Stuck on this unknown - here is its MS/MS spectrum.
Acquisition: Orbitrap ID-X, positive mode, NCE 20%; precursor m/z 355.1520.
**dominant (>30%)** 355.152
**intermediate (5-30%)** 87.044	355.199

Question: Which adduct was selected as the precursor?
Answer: [M+Na]+
Question: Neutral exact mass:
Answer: 332.1624
Question: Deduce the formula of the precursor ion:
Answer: C19H24NaO5+
Question: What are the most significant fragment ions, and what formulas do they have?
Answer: 87.044 C4H7O2+
Question: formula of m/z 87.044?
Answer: C4H7O2+
Question: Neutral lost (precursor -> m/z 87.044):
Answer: C15H17NaO3
Question: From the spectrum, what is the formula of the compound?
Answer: C19H24O5
Question: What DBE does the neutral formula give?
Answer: 8
Question: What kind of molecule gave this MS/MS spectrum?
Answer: Prenol lipids / Terpene lactones
Question: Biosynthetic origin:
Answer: Terpenoids; Sesquiterpenoids
Question: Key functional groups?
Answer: ester, lactone, ketone
Question: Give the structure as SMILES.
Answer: C12(C)C(=O)C=CC1C(C)CC1OC(=O)C(C)C1C2OC(=O)C(=C)C
Question: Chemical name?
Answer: Arnicolide D
